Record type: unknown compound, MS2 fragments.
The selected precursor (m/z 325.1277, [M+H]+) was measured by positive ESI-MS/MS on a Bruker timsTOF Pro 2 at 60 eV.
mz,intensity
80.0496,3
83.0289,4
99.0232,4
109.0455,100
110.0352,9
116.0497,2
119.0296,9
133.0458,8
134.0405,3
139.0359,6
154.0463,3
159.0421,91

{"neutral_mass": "324.1198", "precursor_ion": "C15H16F3N4O+", "fragments": "159.0421 C8H6F3+, 119.0296 C8H4F+, 110.0352 C4H4N3O+", "formula": "C15H15F3N4O", "rdbe": "9", "groups": "amide; benzene ring; trifluoromethyl", "smiles": "Cc1n[nH]nc1C(=O)N(Cc1ccccc1C(F)(F)F)C1CC1"}
